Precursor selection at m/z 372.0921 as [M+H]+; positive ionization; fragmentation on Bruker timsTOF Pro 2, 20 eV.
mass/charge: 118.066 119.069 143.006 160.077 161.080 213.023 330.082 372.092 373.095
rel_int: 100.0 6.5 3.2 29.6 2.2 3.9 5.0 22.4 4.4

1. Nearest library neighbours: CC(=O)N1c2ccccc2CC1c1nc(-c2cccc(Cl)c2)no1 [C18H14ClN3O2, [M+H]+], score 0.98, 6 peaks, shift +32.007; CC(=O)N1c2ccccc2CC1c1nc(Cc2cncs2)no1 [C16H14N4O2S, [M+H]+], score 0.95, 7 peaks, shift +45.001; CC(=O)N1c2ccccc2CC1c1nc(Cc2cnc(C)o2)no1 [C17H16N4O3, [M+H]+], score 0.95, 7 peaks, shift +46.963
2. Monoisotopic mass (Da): 371.0837
3. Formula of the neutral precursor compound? C19H15ClFN3O2
4. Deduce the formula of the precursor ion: C19H16ClFN3O2+
5. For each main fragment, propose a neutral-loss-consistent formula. 330.082 C17H14ClFN3O+; 213.023 C9H7ClFN2O+; 143.006 C7H5ClF+; 118.066 C8H8N+
6. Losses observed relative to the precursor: C2H2O (ketene) to 330.082
7. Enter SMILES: CC(=O)N1c2ccccc2CC1c1nc(Cc2ccc(F)cc2Cl)no1
8. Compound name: 1-[(2S)-2-{3-[(2-chloro-4-fluorophenyl)methyl]-1,2,4-oxadiazol-5-yl}-2,3-dihydro-1H-indol-1-yl]ethan-1-one
